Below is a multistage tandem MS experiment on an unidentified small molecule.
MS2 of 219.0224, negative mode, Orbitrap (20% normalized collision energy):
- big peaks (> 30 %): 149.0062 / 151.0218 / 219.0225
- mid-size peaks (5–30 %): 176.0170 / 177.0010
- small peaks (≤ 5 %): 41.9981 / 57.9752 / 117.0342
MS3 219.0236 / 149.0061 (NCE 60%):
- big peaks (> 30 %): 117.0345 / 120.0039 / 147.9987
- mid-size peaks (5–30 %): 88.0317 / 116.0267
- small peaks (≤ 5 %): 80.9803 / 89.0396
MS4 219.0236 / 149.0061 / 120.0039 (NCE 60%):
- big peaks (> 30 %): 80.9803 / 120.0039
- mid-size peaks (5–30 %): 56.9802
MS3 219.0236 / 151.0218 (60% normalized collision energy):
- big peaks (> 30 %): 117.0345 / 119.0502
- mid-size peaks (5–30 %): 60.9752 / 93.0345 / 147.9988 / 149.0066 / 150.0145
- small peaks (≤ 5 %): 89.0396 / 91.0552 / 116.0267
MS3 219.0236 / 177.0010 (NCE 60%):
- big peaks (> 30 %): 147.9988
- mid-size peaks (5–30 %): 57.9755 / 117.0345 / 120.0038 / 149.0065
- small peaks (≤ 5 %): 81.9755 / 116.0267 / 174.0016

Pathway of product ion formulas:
C10H7N2O2S-, minus C2H2N2O gives C8H5OS-, minus CHO gives C7H4S-
C10H7N2O2S-, minus C2N2O gives C8H7OS-
C10H7N2O2S-, minus CH2N2 gives C9H5O2S-
ADDUCT	[M-H]-
FORMULA	C10H8N2O2S
CLASS	Benzenoids > Phenols > 1-hydroxy-2-unsubstituted benzenoids
SMILES	NC1=NC(=O)C(=Cc2ccc(O)cc2)S1
